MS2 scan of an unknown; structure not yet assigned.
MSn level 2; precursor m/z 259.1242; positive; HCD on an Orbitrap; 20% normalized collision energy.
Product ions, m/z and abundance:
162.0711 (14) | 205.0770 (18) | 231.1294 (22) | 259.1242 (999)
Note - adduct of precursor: [M+H]+. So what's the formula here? C15H15FN2O. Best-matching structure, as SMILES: c1(F)ccc2c(C(=O)NCC3CC3)cc(C)nc2c1.
